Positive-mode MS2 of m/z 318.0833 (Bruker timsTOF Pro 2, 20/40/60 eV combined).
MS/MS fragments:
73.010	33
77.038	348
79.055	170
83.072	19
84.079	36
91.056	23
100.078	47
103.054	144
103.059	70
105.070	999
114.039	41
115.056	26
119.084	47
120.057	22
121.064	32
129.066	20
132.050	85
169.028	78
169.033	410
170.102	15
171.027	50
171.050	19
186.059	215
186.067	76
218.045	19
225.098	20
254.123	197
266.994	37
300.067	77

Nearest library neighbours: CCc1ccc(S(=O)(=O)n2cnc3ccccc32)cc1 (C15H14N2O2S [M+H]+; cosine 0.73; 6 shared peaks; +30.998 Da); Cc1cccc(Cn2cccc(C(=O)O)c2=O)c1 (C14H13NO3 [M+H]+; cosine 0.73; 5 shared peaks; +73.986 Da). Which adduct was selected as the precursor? [M+H]+. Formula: C13H19NO4S2. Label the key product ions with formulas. 254.123 C13H20NO2S+, 186.059 C8H12NO2S+, 169.033 C8H9O2S+, 105.070 C8H9+, 77.038 C6H5+. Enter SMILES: O=S1(=O)CC(NS(=O)(=O)c2ccccc2CC)C1(C)C.
